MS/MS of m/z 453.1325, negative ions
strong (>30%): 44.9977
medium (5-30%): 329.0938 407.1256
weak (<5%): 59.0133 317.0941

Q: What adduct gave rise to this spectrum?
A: [M+HCOO]-
Q: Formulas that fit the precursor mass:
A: C21H25ClO6 (+0.8 ppm), C12H19ClF2N10O2 (-1.5 ppm), C18H27F2O4PS (+1.8 ppm), C21H26FO3PS (+4.6 ppm); 94 CHNOPSFCl formulas within 5 ppm
Q: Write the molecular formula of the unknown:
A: C21H25ClO6
Q: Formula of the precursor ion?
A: C22H26ClO8-
Q: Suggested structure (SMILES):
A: CCOc1ccc(Cc2cc(C3OC(CO)C(O)C(O)C3O)ccc2Cl)cc1
Q: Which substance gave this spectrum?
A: Dapagliflozin
Q: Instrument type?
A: Orbitrap ID-X
Q: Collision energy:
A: NCE 20
